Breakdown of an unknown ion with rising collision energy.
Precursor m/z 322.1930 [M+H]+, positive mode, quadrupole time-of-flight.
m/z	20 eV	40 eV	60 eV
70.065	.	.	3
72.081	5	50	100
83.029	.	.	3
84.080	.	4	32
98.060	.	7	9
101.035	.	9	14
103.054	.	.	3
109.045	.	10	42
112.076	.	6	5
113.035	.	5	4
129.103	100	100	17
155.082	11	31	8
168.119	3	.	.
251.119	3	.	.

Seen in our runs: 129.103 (C6H13N2O+) tops the low-energy scan, 72.081 (C4H10N+) tops the high-energy scan.
formula: C17H24FN3O2
smiles: CC(C)(CNC(=O)NCC(=O)N1CCCC1)c1cccc(F)c1
